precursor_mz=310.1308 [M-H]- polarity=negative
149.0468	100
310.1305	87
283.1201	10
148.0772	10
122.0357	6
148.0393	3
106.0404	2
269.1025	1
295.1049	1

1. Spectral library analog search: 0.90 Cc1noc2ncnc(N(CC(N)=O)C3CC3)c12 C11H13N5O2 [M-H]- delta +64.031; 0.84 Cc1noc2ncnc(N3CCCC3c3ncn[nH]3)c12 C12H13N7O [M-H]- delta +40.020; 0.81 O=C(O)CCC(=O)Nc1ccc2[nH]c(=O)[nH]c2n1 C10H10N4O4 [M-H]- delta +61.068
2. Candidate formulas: C16H17N5O2 (-0.5 ppm), C13H21ClF3N3 (+1.5 ppm), C10H23Cl2N7 (-3.6 ppm), C13H23F2NO3S (+4.5 ppm), C11H23FN3O4P (-9.5 ppm); 25 CHNOPSFCl formulas within 10 ppm
3. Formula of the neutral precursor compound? C16H17N5O2
4. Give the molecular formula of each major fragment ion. 149.0468 C6H5N4O-, 148.0772 C9H10NO-, 122.0357 C5H4N3O-
5. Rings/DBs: 11
6. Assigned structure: CCNC(=O)c1ccc(CNc2ncnc3onc(C)c23)cc1
7. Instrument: Bruker timsTOF Pro 2
8. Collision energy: 20 eV
9. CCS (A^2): 191.2
